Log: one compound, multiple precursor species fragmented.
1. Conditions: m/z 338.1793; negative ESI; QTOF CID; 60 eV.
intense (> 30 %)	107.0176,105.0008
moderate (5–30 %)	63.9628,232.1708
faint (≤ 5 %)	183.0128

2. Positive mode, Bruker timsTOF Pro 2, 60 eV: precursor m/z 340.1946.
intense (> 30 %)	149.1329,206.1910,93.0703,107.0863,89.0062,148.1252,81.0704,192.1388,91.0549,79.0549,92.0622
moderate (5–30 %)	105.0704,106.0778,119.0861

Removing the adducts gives 339.1866 from 338.1793 as [M-H]-; 339.1873 from 340.1946 as [M+H]+.
formula	C18H29NO3S
fragments	from the [M-H]- precursor, 232.1708 C15H22NO-, 183.0128 C8H7O3S-, 107.0176 C3H7O2S-, 105.0008 C3H5O2S-, 63.9628 O2S-
smiles	CC(C)(C(=O)NCC1C2CC3CC(C2)CC1C3)S(=O)(=O)C1CC1
